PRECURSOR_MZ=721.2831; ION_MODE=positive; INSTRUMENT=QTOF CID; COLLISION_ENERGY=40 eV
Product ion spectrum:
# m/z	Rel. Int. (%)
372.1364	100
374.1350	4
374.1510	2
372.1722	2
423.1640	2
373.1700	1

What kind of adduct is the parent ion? [2M+Na]+
Give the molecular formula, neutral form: C17H23N3O3S
